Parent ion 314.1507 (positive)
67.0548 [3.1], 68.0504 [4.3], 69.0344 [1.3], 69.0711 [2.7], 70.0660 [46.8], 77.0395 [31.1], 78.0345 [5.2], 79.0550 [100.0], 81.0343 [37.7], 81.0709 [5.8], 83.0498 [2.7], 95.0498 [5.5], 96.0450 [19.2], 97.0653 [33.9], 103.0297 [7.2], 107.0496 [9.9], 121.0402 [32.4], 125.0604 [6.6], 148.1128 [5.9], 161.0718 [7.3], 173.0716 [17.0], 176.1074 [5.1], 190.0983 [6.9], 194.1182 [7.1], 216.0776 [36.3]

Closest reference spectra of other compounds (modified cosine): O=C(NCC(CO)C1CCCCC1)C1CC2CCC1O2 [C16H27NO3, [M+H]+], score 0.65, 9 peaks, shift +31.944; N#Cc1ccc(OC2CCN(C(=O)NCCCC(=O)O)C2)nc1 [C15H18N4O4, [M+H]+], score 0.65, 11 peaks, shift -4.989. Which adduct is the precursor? [M+H]+. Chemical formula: C17H19N3O3. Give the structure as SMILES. N#Cc1ccc(OC2CCN(C(=O)C3CC4CCC3O4)C2)nc1. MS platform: Bruker timsTOF Pro 2. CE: 40 eV. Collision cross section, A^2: 180.2.
